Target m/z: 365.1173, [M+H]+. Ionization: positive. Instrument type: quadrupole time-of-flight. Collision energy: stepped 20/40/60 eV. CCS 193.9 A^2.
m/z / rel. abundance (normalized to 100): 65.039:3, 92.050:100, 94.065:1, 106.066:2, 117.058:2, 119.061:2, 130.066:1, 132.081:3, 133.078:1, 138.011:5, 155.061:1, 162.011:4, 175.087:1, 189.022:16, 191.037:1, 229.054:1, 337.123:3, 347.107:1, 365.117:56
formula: C20H17ClN4O
fragments: 189.022 C10H6ClN2+, 132.081 C9H10N+, 92.050 C6H6N+
smiles: c1ncccc1CN(C(=O)c1ccnc(-c2ccc(Cl)cc2)n1)C1CC1
